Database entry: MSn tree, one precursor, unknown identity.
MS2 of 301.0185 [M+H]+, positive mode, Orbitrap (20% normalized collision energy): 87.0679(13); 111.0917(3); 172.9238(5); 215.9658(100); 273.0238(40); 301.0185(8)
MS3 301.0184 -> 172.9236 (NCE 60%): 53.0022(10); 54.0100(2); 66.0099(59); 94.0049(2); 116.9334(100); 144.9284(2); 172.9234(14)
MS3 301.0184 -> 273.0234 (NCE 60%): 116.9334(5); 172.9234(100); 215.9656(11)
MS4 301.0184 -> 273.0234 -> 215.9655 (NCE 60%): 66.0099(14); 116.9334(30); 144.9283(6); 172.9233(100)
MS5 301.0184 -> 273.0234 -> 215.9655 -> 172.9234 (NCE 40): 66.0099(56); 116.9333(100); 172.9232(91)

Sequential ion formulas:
C11H14BrN2O3+ -(C6H12N2O)-> C5H2BrO2+
C11H14BrN2O3+ -(CO)-> C10H14BrN2O2+ -(C3H7N)-> C7H7BrNO2+ -(C2H5N)-> C5H2BrO2+
{"formula": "C11H13BrN2O3", "smiles": "N1(C(=O)c2ccc(Br)o2)CCNC(=O)C1CC"}
